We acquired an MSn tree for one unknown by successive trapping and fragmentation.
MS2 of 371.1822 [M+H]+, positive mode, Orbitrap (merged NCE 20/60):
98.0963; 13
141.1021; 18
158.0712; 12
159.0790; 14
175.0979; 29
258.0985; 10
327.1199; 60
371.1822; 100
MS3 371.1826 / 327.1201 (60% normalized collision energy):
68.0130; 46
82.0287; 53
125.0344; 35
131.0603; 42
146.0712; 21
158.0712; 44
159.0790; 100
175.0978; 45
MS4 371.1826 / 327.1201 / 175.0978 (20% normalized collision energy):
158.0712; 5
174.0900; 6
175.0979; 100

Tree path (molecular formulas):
C18H23N6O3+, minus C3H8 gives C15H15N6O3+, minus C6H4N2O3 gives C9H11N4+
FORMULA: C18H22N6O3
SMILES: CCC1(CC)NC(=O)N(CC(=O)NCc2ccnc(-n3ccnc3)c2)C1=O
NAME: 2-(4,4-diethyl-2,5-dioxoimidazolidin-1-yl)-N-{[2-(1H-imidazol-1-yl)pyridin-4-yl]methyl}acetamide
